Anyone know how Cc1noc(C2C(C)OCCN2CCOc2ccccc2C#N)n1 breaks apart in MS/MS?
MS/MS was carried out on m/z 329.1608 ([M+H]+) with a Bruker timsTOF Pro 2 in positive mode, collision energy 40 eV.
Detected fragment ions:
<peakList>
<Peak mz="82.066" intensity="0.04" annotation="C5H8N+"/>
<Peak mz="84.044" intensity="0.10" annotation="C4H6NO+"/>
<Peak mz="98.061" intensity="0.08" annotation="C5H8NO+"/>
<Peak mz="99.069" intensity="1.00"/>
<Peak mz="108.082" intensity="0.05" annotation="C7H10N+"/>
<Peak mz="112.076" intensity="0.06" annotation="C6H10NO+"/>
<Peak mz="120.046" intensity="0.04" annotation="C7H6NO+"/>
<Peak mz="126.092" intensity="0.12" annotation="C7H12NO+"/>
<Peak mz="146.061" intensity="0.13" annotation="C9H8NO+"/>
<Peak mz="173.108" intensity="0.05" annotation="C11H13N2+"/>
<Peak mz="189.102" intensity="0.04" annotation="C11H13N2O+"/>
<Peak mz="201.103" intensity="0.10" annotation="C12H13N2O+"/>
<Peak mz="215.119" intensity="0.08" annotation="C13H15N2O+"/>
<Peak mz="217.099" intensity="0.07" annotation="C12H13N2O2+"/>
<Peak mz="227.119" intensity="0.10" annotation="C14H15N2O+"/>
<Peak mz="245.129" intensity="0.74" annotation="C14H17N2O2+"/>
</peakList>
CCS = 170.1
